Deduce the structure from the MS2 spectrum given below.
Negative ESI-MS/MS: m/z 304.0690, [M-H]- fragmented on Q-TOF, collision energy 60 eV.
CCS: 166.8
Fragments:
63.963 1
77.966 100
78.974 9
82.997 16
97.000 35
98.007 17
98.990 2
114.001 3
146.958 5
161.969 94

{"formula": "C12H19NO4S2", "smiles": "s1ccc(S(=O)(=O)NC(CC(=O)O)CC(C)(C)C)c1"}
